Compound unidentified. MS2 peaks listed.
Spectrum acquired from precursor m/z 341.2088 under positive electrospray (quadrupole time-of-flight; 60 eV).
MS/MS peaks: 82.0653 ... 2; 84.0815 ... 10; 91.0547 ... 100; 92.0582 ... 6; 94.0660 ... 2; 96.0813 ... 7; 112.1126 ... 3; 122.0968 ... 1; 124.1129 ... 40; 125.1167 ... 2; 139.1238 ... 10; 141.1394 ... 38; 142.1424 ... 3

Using [M+H]+, the arithmetic 341.2088 - 1.0073 gives 340.2015 Da for M.
Elemental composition C18H24N6O (+1.1 ppm, RDBE 10), picked from 34 formulas within 10 ppm.
Interpretation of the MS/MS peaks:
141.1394 C8H17N2+, loss of C10H8N4O
139.1238 C8H15N2+, loss of C10H10N4O
124.1129 C8H14N+, loss of C10H11N5O
96.0813 C6H10N+, loss of C12H15N5O
91.0547 C7H7+, loss of C11H18N6O; benzyl/tropylium
84.0815 C5H10N+, loss of C13H15N5O
All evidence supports C18H24N6O with the connectivity CC1CN2CCCC2CN1C(=O)Nc1cn(Cc2ccccc2)nn1.
